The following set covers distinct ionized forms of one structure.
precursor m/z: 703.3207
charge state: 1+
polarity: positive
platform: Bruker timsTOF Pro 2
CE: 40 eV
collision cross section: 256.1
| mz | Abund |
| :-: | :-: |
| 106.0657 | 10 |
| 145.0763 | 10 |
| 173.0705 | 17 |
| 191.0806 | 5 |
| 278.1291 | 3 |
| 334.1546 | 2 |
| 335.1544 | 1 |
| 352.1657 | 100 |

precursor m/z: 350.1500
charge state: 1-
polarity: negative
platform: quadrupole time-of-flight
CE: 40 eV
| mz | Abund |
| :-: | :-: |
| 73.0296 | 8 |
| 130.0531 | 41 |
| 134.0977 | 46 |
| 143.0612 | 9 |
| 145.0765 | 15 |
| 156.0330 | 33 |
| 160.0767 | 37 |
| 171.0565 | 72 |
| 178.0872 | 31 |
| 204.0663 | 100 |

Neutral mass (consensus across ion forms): 351.1567 from 703.3207 as [2M+H]+, 351.1573 from 350.1500 as [M-H]-
formula: C20H21N3O3
fragments: from the [2M+H]+ precursor, 352.1657 C20H22N3O3+; 173.0705 C10H9N2O+; 145.0763 C9H9N2+; 106.0657 C7H8N+
smiles: OC(=O)C(C)Cc1ccc(NC(=O)Cc2nn(C)c3ccccc23)cc1
name: 2-methyl-3-{4-[2-(1-methyl-1H-indazol-3-yl)acetamido]phenyl}propanoic acid
